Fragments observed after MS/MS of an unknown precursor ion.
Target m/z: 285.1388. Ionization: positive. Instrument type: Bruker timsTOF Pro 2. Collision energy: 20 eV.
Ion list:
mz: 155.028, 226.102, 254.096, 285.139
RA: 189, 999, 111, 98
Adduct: [M+H]+. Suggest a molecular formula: C12H20N4O2S. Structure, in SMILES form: n1sc(NC)c(C(=O)NC(C(=O)NC)C(C)C)c1C.
